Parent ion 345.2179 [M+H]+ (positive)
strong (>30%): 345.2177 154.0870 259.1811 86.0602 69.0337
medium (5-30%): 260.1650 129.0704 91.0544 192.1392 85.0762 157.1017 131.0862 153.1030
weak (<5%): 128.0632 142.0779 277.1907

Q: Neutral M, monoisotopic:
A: 344.2100
Q: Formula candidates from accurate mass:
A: C20H28N2O3 (+1.8 ppm), C19H33ClO3 (-3.5 ppm), C18H25FN6 (-5.4 ppm), C20H31ClF2 (+6.9 ppm); 27 CHNOPSFCl formulas within 10 ppm
Q: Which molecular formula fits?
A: C20H28N2O3
Q: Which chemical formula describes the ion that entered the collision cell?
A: C20H29N2O3+
Q: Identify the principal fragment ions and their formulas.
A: 260.1650 C16H22NO2+, 259.1811 C16H23N2O+, 154.0870 C8H12NO2+, 86.0602 C4H8NO+, 69.0337 C4H5O+
Q: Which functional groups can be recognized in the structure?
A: amide; benzene ring
Q: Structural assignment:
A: O=C(CCCNC(=O)C1CC1)NCC1(c2ccccc2)CCOCC1
Q: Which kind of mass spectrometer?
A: Bruker timsTOF Pro 2
Q: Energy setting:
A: stepped 20/40/60 eV
Q: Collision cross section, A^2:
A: 188.9
